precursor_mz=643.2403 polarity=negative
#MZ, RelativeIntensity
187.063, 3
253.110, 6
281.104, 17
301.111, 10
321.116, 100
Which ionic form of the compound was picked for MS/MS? [2M-H]-
Give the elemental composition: C15H16F2N4O2
Identify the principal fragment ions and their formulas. 301.111 C15H14FN4O2-; 281.104 C15H13N4O2-; 253.110 C14H13N4O-
Functional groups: amide, alcohol, benzene ring, piperidine
Which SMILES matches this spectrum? O=C(c1cccc(-c2ncn[nH]2)c1)N1CCC(O)(C(F)F)CC1
Which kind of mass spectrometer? Bruker timsTOF Pro 2
Energy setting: stepped 20/40/60 eV
Collision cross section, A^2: 233.2
